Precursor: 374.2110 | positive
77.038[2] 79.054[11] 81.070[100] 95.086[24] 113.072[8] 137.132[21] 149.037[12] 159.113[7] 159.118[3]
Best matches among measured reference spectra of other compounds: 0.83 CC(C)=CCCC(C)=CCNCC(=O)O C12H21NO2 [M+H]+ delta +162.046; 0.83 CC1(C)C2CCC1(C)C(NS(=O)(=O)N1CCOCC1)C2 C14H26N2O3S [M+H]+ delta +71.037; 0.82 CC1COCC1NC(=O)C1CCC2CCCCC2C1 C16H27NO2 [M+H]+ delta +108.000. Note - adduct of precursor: [M+H]+. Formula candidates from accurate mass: C17H31N3O4S (+0.5 ppm), C20H28ClN5 (+1.1 ppm), C17H29ClFN5O (-2.0 ppm), C19H32ClNO4 (+4.7 ppm), C17H28FN3O5 (+6.5 ppm); 51 CHNOPSFCl formulas within 10 ppm. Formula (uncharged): C17H31N3O4S. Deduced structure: CCOC(=O)N1CCN(S(=O)(=O)NC2CC3CCC2(C)C3(C)C)CC1. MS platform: Bruker timsTOF Pro 2. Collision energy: 40 eV. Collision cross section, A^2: 192.8.
